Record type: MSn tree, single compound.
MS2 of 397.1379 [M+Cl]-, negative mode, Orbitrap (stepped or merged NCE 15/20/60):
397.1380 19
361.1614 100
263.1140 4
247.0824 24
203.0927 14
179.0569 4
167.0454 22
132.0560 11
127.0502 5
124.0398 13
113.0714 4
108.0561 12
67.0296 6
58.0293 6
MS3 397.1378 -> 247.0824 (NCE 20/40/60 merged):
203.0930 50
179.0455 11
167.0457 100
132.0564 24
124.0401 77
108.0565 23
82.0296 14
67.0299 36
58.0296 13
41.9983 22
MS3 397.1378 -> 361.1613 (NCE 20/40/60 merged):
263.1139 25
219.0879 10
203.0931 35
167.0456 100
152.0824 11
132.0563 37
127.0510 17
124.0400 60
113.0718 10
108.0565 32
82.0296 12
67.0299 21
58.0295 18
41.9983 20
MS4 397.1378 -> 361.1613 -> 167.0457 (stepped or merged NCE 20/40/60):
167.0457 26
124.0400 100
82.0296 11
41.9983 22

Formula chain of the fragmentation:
C16H22ClN6O4- -(C5H11ClN2O)-> C11H11N4O3-
C16H22ClN6O4- -(ClH)-> C16H21N6O4- -(C9H14N4O)-> C7H7N2O3-
Molecular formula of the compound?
C16H22N6O4
Give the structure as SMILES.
NC(=O)C1CCCN1C(=O)C(Cc1cnc[nH]1)NC(=O)C1CCC(=O)N1
Which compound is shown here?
protirelin
Source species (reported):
Homo sapiens
